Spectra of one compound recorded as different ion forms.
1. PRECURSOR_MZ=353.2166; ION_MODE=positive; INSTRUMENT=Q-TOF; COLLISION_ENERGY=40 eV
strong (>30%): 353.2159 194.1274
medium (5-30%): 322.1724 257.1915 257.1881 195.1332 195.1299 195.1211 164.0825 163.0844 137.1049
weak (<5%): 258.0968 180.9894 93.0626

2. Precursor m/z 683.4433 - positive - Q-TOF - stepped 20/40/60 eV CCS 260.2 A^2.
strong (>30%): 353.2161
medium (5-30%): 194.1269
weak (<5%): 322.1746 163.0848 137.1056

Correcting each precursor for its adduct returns 330.2274 from 353.2166 as [M+Na]+, 330.2270 from 683.4433 as [2M+Na]+.
Q: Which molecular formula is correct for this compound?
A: C15H30N4O4
Q: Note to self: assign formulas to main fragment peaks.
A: from the [2M+Na]+ precursor, 353.2161 C15H30N4NaO4+, 194.1269 C8H17N3NaO+
Q: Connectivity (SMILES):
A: CNC(=O)NCC1CCCCN1C(=O)NC(CCOC)COC
